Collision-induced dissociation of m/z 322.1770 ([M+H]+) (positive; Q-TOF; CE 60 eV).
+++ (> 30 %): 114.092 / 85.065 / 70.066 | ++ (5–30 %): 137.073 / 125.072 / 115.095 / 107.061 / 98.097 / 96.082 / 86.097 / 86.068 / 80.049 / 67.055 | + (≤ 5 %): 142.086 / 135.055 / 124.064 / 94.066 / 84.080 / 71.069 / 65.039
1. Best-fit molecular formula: C16H23N3O4
2. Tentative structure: CCOc1ncc(C)cc1NC(=O)CN1CCCCC(O)C1=O
